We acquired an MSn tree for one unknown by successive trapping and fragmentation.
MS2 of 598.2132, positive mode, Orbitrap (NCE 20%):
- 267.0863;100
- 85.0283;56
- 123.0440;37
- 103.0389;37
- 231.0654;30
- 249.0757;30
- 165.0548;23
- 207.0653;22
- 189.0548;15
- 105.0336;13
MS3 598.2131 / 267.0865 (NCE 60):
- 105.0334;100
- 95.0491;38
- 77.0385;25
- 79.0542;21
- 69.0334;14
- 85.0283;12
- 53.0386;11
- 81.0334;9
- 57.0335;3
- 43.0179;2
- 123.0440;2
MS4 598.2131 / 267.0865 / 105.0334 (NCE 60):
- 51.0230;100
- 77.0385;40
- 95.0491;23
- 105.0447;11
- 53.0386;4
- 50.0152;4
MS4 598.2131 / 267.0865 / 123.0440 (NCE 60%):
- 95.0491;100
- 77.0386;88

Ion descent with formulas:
C27H36NO14+, minus C14H21NO8 gives C13H15O6+, minus C6H10O5 gives C7H5O+
C27H36NO14+, minus C14H21NO8 gives C13H15O6+, minus C6H8O4 gives C7H7O2+
Which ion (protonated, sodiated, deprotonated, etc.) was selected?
[M+NH4]+
Which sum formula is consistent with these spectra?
C27H32O14
Ontology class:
Carbohydrates and carbohydrate conjugates
Give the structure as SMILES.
O=C(OCC1OC(Oc2ccc(O)cc2COC(=O)C2(O)C(O)CCC(O)C2O)C(O)C(O)C1O)c1ccccc1
